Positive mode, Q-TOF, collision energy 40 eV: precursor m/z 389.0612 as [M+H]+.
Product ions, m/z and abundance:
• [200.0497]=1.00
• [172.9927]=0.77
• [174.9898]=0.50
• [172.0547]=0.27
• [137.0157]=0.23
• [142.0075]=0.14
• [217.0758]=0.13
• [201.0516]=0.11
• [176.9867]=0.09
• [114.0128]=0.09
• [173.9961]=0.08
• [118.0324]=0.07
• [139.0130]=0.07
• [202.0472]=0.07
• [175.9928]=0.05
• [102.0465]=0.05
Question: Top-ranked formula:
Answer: C15H18Cl2N4O2S
Question: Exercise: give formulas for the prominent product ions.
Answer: 172.9927 C8H7Cl2+, 172.0547 C6H10N3OS+, 142.0075 C4H4N3OS+, 137.0157 C8H6Cl+, 114.0128 C3H4N3S+
Question: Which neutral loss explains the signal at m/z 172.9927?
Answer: C7H12N4O2S
Question: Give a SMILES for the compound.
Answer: COCCn1cnnc1SCC(=O)NC(C)c1ccc(Cl)cc1Cl
